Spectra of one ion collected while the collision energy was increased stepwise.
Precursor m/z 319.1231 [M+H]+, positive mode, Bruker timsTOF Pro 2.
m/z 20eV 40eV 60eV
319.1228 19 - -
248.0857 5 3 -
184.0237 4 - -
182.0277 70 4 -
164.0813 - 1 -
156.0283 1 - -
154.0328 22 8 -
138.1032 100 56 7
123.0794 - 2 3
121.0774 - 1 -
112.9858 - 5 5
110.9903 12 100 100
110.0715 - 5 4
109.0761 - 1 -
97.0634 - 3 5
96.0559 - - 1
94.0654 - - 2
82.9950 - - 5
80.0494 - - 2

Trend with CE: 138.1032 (C7H12N3+) dominant early, 110.9903 (C5H3OS+) dominant late.
Which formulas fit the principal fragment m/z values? 182.0277 C8H8NO2S+; 154.0328 C7H8NOS+; 138.1032 C7H12N3+; 110.9903 C5H3OS+
Which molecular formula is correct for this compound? C15H18N4O2S
Annotation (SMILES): CN(CC(=O)Nc1cc(C2CC2)nn1C)C(=O)c1cccs1
